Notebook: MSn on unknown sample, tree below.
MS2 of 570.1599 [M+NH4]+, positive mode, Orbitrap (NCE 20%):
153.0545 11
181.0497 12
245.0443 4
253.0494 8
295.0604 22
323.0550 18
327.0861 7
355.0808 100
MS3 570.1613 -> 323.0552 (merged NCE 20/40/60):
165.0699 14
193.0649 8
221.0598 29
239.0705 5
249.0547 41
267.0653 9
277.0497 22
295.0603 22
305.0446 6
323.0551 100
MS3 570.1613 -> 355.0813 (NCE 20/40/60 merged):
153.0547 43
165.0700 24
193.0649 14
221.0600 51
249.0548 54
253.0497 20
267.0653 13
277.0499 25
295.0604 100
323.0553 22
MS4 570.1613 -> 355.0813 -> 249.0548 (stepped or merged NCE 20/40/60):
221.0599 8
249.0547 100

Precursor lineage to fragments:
C28H28NO12+ -(C10H17NO6)-> C18H11O6+
C28H28NO12+ -(C9H13NO5)-> C19H15O7+ -(C3H6O4)-> C16H9O3+
Q: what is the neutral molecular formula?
C28H24O12
Structural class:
Phenylpropanoids and polyketides / 2-arylbenzofuran flavonoids
Canonical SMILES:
Oc1ccc(C=CC(=O)OC(Cc2ccc(O)c(O)c2)C(=O)O)c2c1OC(c1ccc(O)c(O)c1)C2C(=O)OC
Name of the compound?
Monomethyl lithospermate
